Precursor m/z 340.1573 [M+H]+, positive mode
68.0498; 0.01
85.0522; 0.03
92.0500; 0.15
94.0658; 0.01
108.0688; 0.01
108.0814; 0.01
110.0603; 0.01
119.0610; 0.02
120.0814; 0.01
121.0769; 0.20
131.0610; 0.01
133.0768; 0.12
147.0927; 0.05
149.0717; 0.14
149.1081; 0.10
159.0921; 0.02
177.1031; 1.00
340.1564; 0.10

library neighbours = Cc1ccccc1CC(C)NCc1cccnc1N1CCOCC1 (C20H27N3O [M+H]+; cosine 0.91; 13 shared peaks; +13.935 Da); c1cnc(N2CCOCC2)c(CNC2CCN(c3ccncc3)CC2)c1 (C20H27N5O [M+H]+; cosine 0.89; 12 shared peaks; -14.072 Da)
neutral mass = 339.1495
formula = C18H18FN5O
precursor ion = C18H19FN5O+
fragments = 177.1031 C10H13N2O+, 149.0717 C8H9N2O+, 92.0500 C6H6N+
rdbe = 12
smiles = C1CN(c2ncccc2CNc2ncnc3c(F)cccc23)CCO1
instrument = Bruker timsTOF Pro 2
collision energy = 20/40/60 eV combined
ccs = 176.2
